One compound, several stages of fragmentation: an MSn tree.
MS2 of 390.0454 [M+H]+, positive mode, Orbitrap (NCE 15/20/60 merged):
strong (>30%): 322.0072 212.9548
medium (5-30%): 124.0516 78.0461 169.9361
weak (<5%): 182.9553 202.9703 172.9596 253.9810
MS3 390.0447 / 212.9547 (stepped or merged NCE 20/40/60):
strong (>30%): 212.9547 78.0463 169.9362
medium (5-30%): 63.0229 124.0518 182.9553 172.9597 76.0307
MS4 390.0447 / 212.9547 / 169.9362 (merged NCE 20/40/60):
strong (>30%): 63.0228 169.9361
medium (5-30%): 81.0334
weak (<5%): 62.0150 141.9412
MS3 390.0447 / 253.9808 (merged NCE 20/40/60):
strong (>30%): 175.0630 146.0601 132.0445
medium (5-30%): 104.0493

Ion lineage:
C17H17BrN3O3+, minus C9H11N3O gives C8H6BrO2+, minus C2H3O gives C6H3BrO+
C17H17BrN3O3+, minus C7H8N2O gives C10H9BrNO2+
{"formula": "C17H16BrN3O3", "smiles": "COc1ccc(Br)c(C(=O)NCC(c2ccco2)n2cccn2)c1"}
